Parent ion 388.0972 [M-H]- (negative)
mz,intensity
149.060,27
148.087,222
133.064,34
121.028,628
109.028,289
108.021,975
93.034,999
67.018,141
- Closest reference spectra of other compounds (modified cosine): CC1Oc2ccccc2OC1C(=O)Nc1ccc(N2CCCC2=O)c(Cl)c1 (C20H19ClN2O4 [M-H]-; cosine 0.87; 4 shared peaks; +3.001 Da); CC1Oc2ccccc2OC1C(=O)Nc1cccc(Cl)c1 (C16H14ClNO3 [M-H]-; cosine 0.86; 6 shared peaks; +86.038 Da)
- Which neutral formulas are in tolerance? C18H19N3O5S (-0.2 ppm), C16H13F2N7O3 (-0.8 ppm), C14H23F3NO4PS (+1.9 ppm), C13H22F3N3O3S2 (-2.5 ppm), C11H16FN9O4S (+3.8 ppm); 77 CHNOPSFCl formulas within 5 ppm
- What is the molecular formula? C18H19N3O5S
- Translate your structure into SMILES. c12ccc(NC(=O)C3Oc4ccccc4OC3C)cc1N(C)S(=O)(=O)N2C
- Instrument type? Orbitrap ID-X
- Energy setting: 60% (normalized)
